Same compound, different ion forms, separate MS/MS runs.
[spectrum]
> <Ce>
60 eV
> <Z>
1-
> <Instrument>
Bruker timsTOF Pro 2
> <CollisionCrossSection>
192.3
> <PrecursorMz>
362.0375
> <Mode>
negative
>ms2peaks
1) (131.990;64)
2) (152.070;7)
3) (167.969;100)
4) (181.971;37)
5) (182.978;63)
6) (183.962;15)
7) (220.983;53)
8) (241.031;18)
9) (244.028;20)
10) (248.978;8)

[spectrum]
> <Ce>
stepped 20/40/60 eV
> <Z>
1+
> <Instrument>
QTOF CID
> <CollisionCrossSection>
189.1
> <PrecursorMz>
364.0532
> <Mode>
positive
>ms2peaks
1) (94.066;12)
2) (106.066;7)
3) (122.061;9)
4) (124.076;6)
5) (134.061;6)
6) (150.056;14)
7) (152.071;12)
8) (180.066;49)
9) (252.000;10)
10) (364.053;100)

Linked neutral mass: 363.0448 from 362.0375 as [M-H]-, 363.0459 from 364.0532 as [M+H]+
What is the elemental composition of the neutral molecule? C16H14ClN3O3S. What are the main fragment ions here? from the [M+H]+ precursor, 252.000 C10H7ClN3OS+, 180.066 C9H10NO3+, 152.071 C8H10NO2+, 150.056 C8H8NO2+, 94.066 C6H8N+. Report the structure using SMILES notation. O=C(Nc1nc2ccc(Cl)cc2s1)c1coc(C2CCOCC2)n1. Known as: N-(6-chloro-1,3-benzothiazol-2-yl)-2-(oxan-4-yl)-1,3-oxazole-4-carboxamide.
